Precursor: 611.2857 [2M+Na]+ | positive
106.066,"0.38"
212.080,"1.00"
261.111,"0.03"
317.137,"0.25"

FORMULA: C17H18N4O
SMILES: CCC(=O)Nc1nc2ccccc2n1CCc1ccccn1
INSTRUMENT: Bruker timsTOF Pro 2
COLLISION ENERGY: 60 eV
CCS: 244.3
